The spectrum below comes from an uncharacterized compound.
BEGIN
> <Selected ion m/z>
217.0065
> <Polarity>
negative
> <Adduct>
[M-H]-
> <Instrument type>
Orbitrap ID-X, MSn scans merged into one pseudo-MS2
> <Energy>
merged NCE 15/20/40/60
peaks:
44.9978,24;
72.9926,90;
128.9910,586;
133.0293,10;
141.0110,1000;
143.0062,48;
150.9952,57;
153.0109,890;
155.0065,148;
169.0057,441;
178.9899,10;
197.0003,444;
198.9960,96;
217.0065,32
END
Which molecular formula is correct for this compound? C9H8ClFO3. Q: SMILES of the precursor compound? O=C(O)C(O)Cc1c(F)cccc1Cl. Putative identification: 3-(2-chloro-6-fluorophenyl)-2-hydroxypropanoic acid.
